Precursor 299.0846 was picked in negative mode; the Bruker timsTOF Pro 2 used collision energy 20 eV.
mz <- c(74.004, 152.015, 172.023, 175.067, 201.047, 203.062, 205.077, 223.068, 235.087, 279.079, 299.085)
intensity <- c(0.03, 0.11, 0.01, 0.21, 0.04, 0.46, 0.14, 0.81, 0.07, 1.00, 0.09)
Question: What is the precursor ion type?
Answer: [M-H]-
Question: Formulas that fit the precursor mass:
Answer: C13H14F2N2O4 (-1.0 ppm), C11H19F3N2S2 (-7.7 ppm), C14H13ClN6 (+9.5 ppm); 49 CHNOPSFCl formulas within 10 ppm
Question: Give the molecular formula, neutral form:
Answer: C13H14F2N2O4
Question: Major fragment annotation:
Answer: 279.079 C13H12FN2O4-, 235.087 C12H12FN2O2-, 223.068 C11H9F2N2O-, 205.077 C11H10FN2O-, 203.062 C11H8FN2O-
Question: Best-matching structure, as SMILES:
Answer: COCC1(C(=O)O)CCCN1C(=O)c1ncc(F)cc1F
